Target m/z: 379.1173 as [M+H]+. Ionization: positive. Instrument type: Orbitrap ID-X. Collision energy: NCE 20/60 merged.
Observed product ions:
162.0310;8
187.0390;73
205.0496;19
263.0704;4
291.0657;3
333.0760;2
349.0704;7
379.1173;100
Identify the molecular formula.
C22H18O6
Does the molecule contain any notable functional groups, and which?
methoxy, benzene ring
Inferred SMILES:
COc1cc2c(cc1-c1coc3c4c(ccc3c1=O)OC(C)(C)C=C4)OCO2
Annotated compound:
Jamaicin
Where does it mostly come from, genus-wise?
Millettia
